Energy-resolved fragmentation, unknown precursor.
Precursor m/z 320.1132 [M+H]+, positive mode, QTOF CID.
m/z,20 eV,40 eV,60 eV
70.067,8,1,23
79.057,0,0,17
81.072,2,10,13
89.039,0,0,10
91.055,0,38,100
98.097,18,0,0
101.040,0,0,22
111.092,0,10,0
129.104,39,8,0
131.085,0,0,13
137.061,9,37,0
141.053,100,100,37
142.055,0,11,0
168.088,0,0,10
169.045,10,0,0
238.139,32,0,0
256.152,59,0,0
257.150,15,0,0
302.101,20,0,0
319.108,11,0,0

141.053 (C8H7F2+) dominates at low energy and 91.055 (C7H7+) at high energy.
1. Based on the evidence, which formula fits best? C14H19F2NO3S
2. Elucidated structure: FC(F)c1ccc(CS(=O)(=O)NC2CCCCC2O)cc1
